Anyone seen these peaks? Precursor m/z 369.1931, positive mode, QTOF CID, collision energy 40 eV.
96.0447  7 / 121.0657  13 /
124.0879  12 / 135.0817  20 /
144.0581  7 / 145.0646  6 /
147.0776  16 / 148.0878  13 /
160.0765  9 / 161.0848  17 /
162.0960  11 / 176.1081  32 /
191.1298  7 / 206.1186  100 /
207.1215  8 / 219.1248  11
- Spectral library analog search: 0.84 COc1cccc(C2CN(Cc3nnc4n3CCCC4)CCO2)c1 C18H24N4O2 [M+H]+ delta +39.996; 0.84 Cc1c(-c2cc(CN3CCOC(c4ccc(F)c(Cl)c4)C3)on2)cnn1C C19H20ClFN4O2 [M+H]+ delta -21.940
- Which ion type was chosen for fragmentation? [M+H]+
- Formulas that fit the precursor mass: C20H24N4O3 (+2.7 ppm), C8H24F4N10S (+4.3 ppm), C15H33ClN4S2 (+6.3 ppm), C10H28N10OS2 (-8.3 ppm), C13H29N4O6P (+9.1 ppm); 58 CHNOPSFCl formulas within 10 ppm
- Assigned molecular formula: C20H24N4O3
- PRECURSOR_FORMULA: C20H25N4O3+
- Annotate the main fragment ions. 206.1186 C12H16NO2+, 176.1081 C11H14NO+, 161.0848 C8H9N4+, 148.0878 C8H10N3+, 135.0817 C9H11O+
- Hydrogen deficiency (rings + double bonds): 11
- Which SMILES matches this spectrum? COc1cccc(C2CN(Cc3cc(-c4cnn(C)c4C)no3)CCO2)c1
